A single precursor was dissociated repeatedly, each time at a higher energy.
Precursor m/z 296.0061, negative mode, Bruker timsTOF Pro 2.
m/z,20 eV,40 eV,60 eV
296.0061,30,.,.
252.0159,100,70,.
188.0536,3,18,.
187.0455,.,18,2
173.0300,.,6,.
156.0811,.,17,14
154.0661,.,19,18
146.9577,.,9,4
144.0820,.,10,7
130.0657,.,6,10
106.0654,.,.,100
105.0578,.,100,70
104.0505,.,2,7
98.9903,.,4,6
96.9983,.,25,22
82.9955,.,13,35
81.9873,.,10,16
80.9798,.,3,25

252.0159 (C11H10NO2S2-) is most intense at low collision energy but is overtaken by 106.0654 (C7H8N-) at high collision energy.
- Ion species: [M-H]-
- Assigned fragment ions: 252.0159 C11H10NO2S2-; 106.0654 C7H8N-; 82.9955 C4H3S-; 81.9873 C4H2S-; 80.9798 C4HS-
- Give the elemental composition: C12H11NO4S2
- Structure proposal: Cc1cccc(NS(=O)(=O)c2ccsc2)c1C(=O)O
